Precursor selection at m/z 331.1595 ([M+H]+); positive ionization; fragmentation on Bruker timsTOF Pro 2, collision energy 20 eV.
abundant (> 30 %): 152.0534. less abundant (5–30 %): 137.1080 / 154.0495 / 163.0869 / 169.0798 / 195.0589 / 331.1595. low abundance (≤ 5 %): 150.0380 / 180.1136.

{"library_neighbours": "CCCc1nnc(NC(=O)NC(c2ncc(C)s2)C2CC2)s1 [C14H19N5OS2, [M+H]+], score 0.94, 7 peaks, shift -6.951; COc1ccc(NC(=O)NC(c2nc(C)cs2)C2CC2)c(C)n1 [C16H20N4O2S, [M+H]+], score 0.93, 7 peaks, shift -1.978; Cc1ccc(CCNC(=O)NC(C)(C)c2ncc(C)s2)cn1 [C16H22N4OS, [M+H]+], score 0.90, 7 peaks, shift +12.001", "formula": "C17H22N4OS", "rdbe": "9", "smiles": "c1(C)ccc(CCNC(=O)NC(c2ncc(C)s2)C2CC2)cn1"}
